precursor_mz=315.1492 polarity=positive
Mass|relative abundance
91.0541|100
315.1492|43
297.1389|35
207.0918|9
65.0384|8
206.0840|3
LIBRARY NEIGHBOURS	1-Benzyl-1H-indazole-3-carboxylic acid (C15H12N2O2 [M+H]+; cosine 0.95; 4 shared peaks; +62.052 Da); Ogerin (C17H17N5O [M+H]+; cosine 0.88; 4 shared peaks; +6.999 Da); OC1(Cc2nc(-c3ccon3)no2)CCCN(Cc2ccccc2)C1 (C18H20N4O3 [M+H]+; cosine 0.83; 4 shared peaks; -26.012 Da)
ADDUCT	[M+H]+
CANDIDATE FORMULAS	C21H18N2O (0.0 ppm), C14H28Cl2O3 (+1.2 ppm), C13H22N4O3S (+2.1 ppm), C9H21F2N6O2P (-4.0 ppm), C8H23ClN8OS (+4.8 ppm); 21 CHNOPSFCl formulas within 5 ppm
FORMULA	C21H18N2O
GROUPS	alcohol, benzene ring, imidazole
SMILES	OC(c1ccccc1)c1nc2ccccc2n1Cc1ccccc1
INSTRUMENT	Orbitrap ID-X, MSn scans merged into one pseudo-MS2
COLLISION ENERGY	NCE 20/30/40/60 merged
